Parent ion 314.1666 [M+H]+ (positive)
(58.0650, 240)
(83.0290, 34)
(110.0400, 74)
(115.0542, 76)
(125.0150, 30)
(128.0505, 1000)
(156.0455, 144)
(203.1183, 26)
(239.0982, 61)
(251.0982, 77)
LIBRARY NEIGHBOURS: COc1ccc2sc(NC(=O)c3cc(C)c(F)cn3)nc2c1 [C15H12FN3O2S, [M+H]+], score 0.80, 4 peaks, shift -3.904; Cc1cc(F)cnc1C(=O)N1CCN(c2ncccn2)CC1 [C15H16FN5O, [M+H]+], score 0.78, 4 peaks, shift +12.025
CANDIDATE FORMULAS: C12H28ClN3O2S (+0.8 ppm), C18H20FN3O (+0.9 ppm), C9H23N5O7 (-1.4 ppm), C21H19N3 (+4.6 ppm), C17H25ClFNO (-4.9 ppm); 14 CHNOPSFCl formulas within 5 ppm
FORMULA: C18H20FN3O
FRAGMENTS: 251.0982 C16H12FN2+, 239.0982 C15H12FN2+, 115.0542 C9H7+, 110.0400 C6H5FN+, 58.0650 C3H8N+
SMILES: N1(CC)CCc2c(cccc2NC(=O)c2ccc(F)c(C)n2)C1
INSTRUMENT: Orbitrap ID-X
COLLISION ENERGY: NCE 60%
